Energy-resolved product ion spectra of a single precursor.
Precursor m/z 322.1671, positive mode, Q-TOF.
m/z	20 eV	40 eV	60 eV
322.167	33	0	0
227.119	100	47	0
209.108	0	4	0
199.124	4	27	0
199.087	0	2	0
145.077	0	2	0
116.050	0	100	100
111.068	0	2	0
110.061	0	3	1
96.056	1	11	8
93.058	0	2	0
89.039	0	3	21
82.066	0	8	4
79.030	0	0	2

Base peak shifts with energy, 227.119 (C14H15N2O+) first, then 116.050 (C8H6N+) at the top of the ramp.
adduct: [M+H]+
fragments: 227.119 C14H15N2O+, 199.124 C13H15N2+, 116.050 C8H6N+, 96.056 C4H6N3+, 89.039 C7H5+
formula: C18H19N5O
smiles: c1ccnc(NC(=O)C2CCN(Cc3cccc(C#N)c3)CC2)n1
name: 1-[(3-cyanophenyl)methyl]-N-(pyrimidin-2-yl)piperidine-4-carboxamide
